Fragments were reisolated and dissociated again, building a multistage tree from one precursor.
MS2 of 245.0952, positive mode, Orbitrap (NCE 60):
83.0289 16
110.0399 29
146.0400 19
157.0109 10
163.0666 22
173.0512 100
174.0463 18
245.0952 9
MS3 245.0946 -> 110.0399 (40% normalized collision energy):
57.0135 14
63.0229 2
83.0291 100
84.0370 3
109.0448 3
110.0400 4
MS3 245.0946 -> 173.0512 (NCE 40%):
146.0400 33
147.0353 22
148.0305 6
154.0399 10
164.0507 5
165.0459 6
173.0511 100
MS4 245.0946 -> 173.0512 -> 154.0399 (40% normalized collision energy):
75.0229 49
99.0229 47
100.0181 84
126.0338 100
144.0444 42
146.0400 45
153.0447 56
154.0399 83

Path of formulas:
C11H10FN6+ -(C5H5N5)-> C6H5FN+
Adduct:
[M+H]+
Give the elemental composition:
C11H9FN6
Canonical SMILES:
n1[nH]c(Nc2ccc(F)cc2)c2c(N)ncnc12
